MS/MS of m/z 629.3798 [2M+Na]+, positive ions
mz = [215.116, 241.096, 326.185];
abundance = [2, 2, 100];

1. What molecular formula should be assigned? C17H25N3O2
2. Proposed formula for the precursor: C34H50N6NaO4+
3. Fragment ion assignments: 326.185 C17H25N3NaO2+
4. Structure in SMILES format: Cc1cc(C)c(NC(=O)CNC(=O)NC2CCCC2)c(C)c1
5. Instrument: Bruker timsTOF Pro 2
6. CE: stepped 20/40/60 eV
7. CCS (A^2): 255.1
